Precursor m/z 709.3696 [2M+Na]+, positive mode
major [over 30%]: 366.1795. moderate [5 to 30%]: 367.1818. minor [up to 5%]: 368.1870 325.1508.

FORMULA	C19H25N3O3
PRECURSOR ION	C38H50N6NaO6+
FRAGMENTS	366.1795 C19H25N3NaO3+
INSTRUMENT	Bruker timsTOF Pro 2
COLLISION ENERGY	40 eV
CCS	283.2
